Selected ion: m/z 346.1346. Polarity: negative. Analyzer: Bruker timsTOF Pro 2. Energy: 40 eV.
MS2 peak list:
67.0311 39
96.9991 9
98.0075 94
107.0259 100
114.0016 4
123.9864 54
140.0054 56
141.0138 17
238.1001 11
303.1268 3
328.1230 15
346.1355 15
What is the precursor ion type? [M-H]-. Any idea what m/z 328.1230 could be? C16H18N5OS-. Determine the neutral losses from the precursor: H2O (water) to 328.1230. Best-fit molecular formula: C16H21N5O2S. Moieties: amide, tertiary amine, pyrrolidine, thiophene, pyrazole. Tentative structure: c1cc(C(N)=O)c(NC(=O)C(C)N2CCCC2Cn2cccn2)s1.
